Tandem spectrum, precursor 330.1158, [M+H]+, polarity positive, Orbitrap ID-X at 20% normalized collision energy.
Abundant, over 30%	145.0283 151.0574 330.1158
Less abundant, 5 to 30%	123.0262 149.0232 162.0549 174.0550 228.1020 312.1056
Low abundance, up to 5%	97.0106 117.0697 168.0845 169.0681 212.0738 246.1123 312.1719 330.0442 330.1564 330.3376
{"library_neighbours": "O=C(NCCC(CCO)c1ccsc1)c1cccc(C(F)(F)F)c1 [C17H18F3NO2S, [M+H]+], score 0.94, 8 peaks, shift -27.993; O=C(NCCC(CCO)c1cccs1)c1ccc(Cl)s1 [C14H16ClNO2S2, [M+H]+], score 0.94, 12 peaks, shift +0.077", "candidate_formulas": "C18H19NO3S (-0.1 ppm), C10H15N7O6 (+0.4 ppm), C13H26Cl2NO2P (+2.1 ppm), C12H25Cl2N3OS (-3.1 ppm); 28 CHNOPSFCl formulas within 5 ppm", "formula": "C18H19NO3S", "smiles": "O=C(NCCC(CCO)c1cccs1)c1cc2ccccc2o1"}
